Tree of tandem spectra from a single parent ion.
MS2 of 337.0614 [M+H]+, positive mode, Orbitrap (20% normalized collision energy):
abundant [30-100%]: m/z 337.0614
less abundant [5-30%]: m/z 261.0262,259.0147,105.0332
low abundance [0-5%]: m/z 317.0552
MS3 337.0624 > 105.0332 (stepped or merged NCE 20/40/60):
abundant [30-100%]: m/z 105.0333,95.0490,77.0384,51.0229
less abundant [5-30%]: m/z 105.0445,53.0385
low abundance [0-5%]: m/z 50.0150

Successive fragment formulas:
C16H12F3N2OS+ -(C9H7F3N2S)-> C7H5O+
So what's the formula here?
C16H11F3N2OS
Translate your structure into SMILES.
Cc1cc(C(F)(F)F)nc2sc(C(=O)c3ccccc3)c(N)c12
What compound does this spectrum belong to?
[3-amino-4-methyl-6-(trifluoromethyl)thieno[2,3-b]pyridin-2-yl](phenyl)methanone
